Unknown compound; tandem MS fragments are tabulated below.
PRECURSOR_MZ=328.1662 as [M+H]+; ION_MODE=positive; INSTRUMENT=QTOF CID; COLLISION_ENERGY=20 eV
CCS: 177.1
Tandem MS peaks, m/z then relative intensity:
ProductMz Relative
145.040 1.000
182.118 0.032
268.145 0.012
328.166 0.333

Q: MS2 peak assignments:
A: 182.118 C10H16NO2+; 145.040 C8H5N2O+
Q: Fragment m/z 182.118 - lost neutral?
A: C8H6N2O
Q: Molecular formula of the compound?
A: C18H21N3O3
Q: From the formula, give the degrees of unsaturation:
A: 10
Q: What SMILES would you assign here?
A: COC(=O)C12CCCCC1CN(C(=O)c1cnn3ccccc13)C2
